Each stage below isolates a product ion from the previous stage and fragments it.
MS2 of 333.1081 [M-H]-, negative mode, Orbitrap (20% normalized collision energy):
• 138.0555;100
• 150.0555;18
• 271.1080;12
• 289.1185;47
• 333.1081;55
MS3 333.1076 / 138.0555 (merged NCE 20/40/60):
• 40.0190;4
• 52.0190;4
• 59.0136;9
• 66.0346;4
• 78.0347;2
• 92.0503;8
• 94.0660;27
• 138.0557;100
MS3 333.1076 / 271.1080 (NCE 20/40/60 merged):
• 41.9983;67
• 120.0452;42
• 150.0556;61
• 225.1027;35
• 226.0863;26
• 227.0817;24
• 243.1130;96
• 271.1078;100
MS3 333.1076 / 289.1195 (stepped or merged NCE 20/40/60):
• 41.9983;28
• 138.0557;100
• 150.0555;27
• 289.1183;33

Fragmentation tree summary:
C16H17N2O6-, minus C9H9NO4 gives C7H8NO2-
C16H17N2O6-, minus CH2O3 gives C15H15N2O3-
C16H17N2O6-, minus CO2 gives C15H17N2O4-
Q: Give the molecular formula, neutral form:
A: C16H18N2O6
Q: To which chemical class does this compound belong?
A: Organic acids and derivatives > Carboxylic acids and derivatives > Amino acids, peptides, and analogues
Q: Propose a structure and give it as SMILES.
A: COc1cccc(C(=O)NC2CC(N)(C(=O)O)C3C(C(=O)O)C23)c1
